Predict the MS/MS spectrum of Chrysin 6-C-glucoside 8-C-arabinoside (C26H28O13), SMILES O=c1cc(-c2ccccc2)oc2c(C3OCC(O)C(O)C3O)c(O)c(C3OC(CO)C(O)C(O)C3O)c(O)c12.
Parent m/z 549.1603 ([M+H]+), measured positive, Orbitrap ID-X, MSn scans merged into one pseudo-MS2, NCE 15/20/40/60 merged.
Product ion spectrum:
strong (>30%): 549.1590 531.1482 513.1381 453.1176 441.1174 429.1173 333.0752 321.0757 309.0757 305.0809 291.0654 279.0653
